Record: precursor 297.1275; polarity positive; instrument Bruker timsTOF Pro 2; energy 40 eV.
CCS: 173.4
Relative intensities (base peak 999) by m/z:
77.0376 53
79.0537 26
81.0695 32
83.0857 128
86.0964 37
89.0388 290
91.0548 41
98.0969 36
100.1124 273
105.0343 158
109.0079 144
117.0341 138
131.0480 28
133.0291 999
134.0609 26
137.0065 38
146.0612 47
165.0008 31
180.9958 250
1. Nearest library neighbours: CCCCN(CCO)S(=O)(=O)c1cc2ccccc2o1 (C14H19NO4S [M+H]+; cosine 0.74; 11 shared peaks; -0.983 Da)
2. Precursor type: [M+H]+
3. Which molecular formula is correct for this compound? C14H20N2O3S
4. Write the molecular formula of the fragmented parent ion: C14H21N2O3S+
5. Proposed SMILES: CCCCC(CN)NS(=O)(=O)c1cc2ccccc2o1
